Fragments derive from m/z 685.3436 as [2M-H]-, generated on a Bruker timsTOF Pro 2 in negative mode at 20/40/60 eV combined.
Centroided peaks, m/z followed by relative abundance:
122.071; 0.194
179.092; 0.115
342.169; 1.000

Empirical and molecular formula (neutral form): C16H21N7O2. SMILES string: [nH]1nc(C)nc1C1CC(OC)CN1Cc1cc(-c2cnn(C)c2)no1.
